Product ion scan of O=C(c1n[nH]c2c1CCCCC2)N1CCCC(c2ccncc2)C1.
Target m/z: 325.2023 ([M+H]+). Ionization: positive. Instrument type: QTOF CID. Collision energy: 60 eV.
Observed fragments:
81.0452 110
91.0547 166
93.0578 166
94.0650 167
107.0611 103
108.0810 229
117.0576 102
118.0654 137
120.0810 454
130.0664 191
135.0922 440
163.0868 1000
